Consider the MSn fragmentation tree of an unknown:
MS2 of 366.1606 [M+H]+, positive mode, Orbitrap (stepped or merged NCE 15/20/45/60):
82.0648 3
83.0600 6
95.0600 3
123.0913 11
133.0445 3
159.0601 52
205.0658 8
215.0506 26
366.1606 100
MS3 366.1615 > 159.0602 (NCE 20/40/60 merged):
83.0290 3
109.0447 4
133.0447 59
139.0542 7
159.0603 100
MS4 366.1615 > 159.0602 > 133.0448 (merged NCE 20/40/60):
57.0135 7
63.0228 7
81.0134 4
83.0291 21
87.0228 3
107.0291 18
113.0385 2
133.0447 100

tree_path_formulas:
C21H21FN3O2+ -(C10H13N3O2)-> C11H8F+ -(C2H2)-> C9H6F+
Question: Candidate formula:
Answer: C21H20FN3O2
Question: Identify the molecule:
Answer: 1-({1-[3-(4-fluorophenoxy)benzoyl]azetidin-3-yl}methyl)-2-methyl-1H-imidazole
Question: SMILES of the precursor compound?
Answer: Cc1nccn1CC1CN(C(=O)c2cccc(Oc3ccc(F)cc3)c2)C1
